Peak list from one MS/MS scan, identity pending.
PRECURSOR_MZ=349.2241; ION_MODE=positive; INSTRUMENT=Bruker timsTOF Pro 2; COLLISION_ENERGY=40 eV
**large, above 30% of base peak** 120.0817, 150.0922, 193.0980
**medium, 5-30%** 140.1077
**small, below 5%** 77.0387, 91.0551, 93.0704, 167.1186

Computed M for [M+H]+: 349.2241 - 1.0073 = 348.2168
Of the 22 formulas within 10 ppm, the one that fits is C18H28N4O3 (+2.0 ppm, RDBE 7).
Fragment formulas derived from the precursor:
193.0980 C10H13N2O2+, loss of C8H16N2O
167.1186 C9H15N2O+, loss of C9H14N2O2
150.0922 C9H12NO+, loss of C9H17N3O2
140.1077 C8H14NO+, loss of C10H15N3O2
120.0817 C8H10N+, loss of C10H19N3O3
93.0704 C7H9+, loss of C11H20N4O3
Structural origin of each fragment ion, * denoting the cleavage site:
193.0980 *C(=O)NCc1ncc(C)c(OC)c1C
167.1186 *NCc1ncc(C)c(OC)c1C
150.0922 *Cc1ncc(C)c(OC)c1C
140.1077 *CCN1CCCCCC1=O
Output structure C(NC(=O)NCCN1CCCCCC1=O)c1ncc(C)c(OC)c1C, formula C18H28N4O3.
